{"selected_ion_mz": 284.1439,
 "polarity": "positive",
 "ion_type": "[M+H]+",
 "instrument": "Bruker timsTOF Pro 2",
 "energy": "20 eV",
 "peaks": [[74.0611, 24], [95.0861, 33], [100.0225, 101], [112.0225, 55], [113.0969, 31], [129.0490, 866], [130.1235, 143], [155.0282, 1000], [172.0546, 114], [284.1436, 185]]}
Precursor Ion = C13H22N3O2S+
Fragments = 172.0546 C6H10N3OS+; 155.0282 C6H7N2OS+; 130.1235 C7H16NO+; 129.0490 C5H9N2S+; 100.0225 C4H6NS+
Formula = C13H21N3O2S
Name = 1-(2,2-dimethyloxan-4-yl)-3-[2-(1,3-thiazol-2-yl)ethyl]urea
Smiles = c1cnc(CCNC(=O)NC2CCOC(C)(C)C2)s1
